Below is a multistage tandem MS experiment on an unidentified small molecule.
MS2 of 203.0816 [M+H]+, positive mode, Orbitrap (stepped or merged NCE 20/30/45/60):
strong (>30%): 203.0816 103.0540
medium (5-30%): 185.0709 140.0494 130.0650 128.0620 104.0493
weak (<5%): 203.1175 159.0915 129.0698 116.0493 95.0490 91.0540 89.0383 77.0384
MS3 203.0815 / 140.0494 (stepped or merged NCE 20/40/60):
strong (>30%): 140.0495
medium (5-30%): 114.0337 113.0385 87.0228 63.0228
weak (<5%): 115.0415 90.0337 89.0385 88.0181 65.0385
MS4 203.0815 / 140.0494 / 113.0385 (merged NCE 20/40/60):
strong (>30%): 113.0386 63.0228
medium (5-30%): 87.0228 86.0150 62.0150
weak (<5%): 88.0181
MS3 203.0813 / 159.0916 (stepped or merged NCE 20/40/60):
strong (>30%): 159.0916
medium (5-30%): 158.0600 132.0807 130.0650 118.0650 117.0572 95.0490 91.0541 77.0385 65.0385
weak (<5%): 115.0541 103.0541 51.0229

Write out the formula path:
C11H11N2O2+, minus CH5NO2 gives C10H6N+, minus CHN gives C9H5+
C11H11N2O2+, minus CO2 gives C10H11N2+
Question: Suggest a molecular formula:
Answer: C11H10N2O2
Question: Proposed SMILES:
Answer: Cc1c(-c2ccccc2)n[nH]c1C(=O)O
